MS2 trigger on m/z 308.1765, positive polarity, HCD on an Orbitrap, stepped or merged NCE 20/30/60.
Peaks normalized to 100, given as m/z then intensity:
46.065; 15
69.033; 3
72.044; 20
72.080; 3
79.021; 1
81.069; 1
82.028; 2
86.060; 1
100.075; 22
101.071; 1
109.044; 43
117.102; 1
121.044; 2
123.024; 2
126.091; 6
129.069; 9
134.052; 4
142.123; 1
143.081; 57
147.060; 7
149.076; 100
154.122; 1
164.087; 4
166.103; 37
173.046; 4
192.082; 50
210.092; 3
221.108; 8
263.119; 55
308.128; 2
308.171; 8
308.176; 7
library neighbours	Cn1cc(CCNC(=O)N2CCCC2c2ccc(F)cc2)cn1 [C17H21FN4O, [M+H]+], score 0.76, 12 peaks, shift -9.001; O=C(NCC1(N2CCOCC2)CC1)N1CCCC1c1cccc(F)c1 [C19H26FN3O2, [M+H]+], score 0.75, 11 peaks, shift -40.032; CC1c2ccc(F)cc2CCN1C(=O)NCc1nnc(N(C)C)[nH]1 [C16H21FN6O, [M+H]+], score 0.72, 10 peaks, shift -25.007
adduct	[M+H]+
formula	C16H22FN3O2
fragments	263.119 C14H16FN2O2+; 149.076 C10H10F+; 143.081 C6H11N2O2+
diagnostic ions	109.044 = fluorobenzyl
rdbe	7
smiles	c1ccc(C2CCCN2C(=O)NCCC(=O)N(C)C)cc1F
